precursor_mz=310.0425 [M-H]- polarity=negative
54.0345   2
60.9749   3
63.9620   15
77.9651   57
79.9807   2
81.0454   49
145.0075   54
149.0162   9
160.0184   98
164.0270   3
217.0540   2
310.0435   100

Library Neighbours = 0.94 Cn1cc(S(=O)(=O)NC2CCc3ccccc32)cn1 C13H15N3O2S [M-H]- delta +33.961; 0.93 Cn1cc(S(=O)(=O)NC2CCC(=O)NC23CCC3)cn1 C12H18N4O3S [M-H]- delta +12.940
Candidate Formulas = C8H11F2N5O4S (-0.7 ppm), C13H14ClN3O2S (+0.8 ppm), C11H13N5O2S2 (-4.1 ppm); 39 CHNOPSFCl formulas within 5 ppm
Formula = C13H14ClN3O2S
Smiles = Cn1cc(S(=O)(=O)NC2CCc3c(Cl)cccc32)cn1
Instrument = Orbitrap ID-X
Collision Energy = merged NCE 20/30/60
